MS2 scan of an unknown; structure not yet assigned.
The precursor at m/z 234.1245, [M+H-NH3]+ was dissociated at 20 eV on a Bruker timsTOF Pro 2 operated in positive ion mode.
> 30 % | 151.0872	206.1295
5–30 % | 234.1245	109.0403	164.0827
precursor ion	C12H16N3O2+
neutral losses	CO (carbon monoxide) to 206.1295
formula	C12H18N4O2
smiles	Cc1c(C(=O)NC2(C(N)=O)CC2)cnn1C(C)C
name	N-(1-carbamoylcyclopropyl)-5-methyl-1-(propan-2-yl)-1H-pyrazole-4-carboxamide
